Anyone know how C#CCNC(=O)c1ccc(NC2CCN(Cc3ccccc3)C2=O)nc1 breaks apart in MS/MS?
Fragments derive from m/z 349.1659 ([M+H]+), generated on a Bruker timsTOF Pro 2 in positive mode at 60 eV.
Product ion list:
202.0985 <42> = C11H12N3O+;
176.0824 <52> = C9H10N3O+;
147.0559 <67> = C8H7N2O+;
146.0714 <36> = C8H8N3+;
131.0602 <23> = C8H7N2+;
119.0611 <38> = C7H7N2+;
91.0546 <1000> = C7H7+
